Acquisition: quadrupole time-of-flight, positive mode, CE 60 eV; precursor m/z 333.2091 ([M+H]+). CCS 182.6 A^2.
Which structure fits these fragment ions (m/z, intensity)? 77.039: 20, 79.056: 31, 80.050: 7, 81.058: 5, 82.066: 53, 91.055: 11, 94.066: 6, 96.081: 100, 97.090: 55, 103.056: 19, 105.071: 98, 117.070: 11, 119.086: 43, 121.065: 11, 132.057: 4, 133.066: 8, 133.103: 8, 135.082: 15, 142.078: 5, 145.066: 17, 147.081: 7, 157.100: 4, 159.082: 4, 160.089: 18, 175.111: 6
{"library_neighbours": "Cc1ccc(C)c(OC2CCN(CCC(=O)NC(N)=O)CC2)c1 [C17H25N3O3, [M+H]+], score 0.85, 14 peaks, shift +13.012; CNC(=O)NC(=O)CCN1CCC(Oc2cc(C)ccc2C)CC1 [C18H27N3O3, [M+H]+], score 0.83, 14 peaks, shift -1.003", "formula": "C18H25FN4O", "fragments": "97.090 C6H11N+; 96.081 C6H10N+; 82.066 C5H8N+", "groups": "tertiary amine; benzene ring; piperidine", "smiles": "C1CN(Cc2ncnn2CCF)CCC1Oc1c(C)cccc1C"}
